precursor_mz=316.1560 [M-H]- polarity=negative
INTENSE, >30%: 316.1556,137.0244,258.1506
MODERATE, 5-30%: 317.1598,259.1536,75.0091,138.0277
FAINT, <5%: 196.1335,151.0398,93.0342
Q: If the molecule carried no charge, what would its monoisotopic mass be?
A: 317.1627
Q: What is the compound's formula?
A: C18H23NO4
Q: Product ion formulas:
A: 258.1506 C16H20NO2-; 196.1335 C11H18NO2-; 151.0398 C8H7O3-; 137.0244 C7H5O3-; 93.0342 C6H5O-
Q: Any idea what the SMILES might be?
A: C12CCC(C1)C(C(C)NC(=O)COC(=O)c1ccccc1O)C2
Q: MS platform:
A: Bruker timsTOF Pro 2
Q: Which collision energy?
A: 20 eV
Q: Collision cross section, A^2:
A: 175.9
